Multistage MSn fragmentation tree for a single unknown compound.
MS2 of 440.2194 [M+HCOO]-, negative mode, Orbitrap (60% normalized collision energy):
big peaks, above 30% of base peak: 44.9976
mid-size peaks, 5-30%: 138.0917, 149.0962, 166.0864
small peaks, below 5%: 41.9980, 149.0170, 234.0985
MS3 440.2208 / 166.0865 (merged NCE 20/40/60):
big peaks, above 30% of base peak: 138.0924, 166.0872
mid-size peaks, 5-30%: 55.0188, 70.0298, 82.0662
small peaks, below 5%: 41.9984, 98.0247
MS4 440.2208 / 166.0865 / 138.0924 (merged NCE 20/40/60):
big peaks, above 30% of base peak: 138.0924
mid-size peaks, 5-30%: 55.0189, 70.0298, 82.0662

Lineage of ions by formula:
C24H30N3O5-, minus C15H18N2O3 gives C9H12NO2-, minus CO gives C8H12NO-
Which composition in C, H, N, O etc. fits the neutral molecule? C23H29N3O3
Top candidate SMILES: N1(c2ccc3c(c2)CCN3C(=O)C2CCC2)CC(C(=O)NC2CCCC2)CC1=O
